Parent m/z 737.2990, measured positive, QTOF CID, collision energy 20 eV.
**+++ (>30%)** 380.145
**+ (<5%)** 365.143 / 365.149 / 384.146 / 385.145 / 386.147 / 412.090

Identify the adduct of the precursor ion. [2M+Na]+. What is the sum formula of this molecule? C18H22F3NO3.
